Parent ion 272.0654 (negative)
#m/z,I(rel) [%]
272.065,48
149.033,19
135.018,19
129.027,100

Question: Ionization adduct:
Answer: [M-H]-
Question: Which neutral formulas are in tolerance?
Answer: C11H10F3N3O2 (+0.6 ppm), C9H15N5OS2 (+3.2 ppm), C14H9F2N3O (+4.8 ppm), C7H17FN3O3PS (+5.3 ppm), C11H13F2N3OS (-7.6 ppm); 30 CHNOPSFCl formulas within 10 ppm
Question: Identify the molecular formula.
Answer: C11H10F3N3O2
Question: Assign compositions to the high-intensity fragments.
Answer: 149.033 C5H4F3N2-; 135.018 C4H2F3N2-; 129.027 C5H3F2N2-
Question: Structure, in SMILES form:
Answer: O=C(Cn1ccc(C(F)(F)F)n1)NCc1ccco1
Question: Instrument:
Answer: Bruker timsTOF Pro 2
Question: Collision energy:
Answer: 20 eV
Question: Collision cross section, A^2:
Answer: 168.2
